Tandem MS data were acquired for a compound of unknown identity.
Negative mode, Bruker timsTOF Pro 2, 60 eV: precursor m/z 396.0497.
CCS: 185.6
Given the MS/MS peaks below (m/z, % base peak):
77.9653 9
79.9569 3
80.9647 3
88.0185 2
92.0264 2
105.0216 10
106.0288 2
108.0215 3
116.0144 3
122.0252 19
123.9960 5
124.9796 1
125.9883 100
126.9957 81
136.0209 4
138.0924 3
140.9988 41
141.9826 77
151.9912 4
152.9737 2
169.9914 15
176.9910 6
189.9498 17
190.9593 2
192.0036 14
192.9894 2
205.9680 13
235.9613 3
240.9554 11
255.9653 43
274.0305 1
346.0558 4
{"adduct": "[M-H]-", "fragments": "346.0558 C14H14F2NO5S-, 255.9653 C7H5ClF2NO3S-, 240.9554 C7H4ClF2O3S-, 205.9680 C6H5ClNO3S-, 189.9498 C6H3ClO3S-, 169.9914 C6H4NO3S-, 126.9957 C6H4ClO-, 77.9653 NO2S-", "formula": "C15H18ClF2NO5S", "rdbe": "6", "groups": "carboxylic acid, sulfonamide, benzene ring, piperidine, aryl chloride", "smiles": "S(=O)(=O)(c1ccc(OC(F)F)c(Cl)c1)N1CCC(CCC(=O)O)CC1"}
